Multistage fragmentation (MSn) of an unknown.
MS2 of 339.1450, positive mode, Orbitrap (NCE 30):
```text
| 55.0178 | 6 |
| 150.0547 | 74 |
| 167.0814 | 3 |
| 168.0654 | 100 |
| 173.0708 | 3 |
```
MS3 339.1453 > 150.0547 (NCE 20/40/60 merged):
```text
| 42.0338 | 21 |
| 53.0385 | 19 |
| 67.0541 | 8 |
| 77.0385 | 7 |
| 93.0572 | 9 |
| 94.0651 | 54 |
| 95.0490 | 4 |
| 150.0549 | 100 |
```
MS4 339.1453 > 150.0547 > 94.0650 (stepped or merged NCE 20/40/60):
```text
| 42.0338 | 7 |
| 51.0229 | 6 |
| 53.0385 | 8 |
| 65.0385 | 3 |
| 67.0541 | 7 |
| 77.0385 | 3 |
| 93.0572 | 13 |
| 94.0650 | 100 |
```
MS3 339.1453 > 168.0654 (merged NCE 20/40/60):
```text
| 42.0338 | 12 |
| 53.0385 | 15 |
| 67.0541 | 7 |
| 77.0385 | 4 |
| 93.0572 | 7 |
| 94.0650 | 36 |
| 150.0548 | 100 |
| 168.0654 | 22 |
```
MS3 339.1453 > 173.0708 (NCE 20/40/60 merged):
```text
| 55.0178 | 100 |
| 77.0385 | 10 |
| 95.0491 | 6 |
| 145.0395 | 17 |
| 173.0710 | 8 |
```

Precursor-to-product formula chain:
C18H19N4O3+ -(C10H11N3O)-> C8H8NO2+ -(C2O2)-> C6H8N+
C18H19N4O3+ -(C8H10N2O2)-> C10H9N2O+
How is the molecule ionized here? [M+H]+
Based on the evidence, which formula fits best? C18H18N4O3
Identified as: EiM08-38895
Structure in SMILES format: Cc1cc(C)c(C(=O)NCCc2nc(-c3ccccc3)no2)c(=O)[nH]1
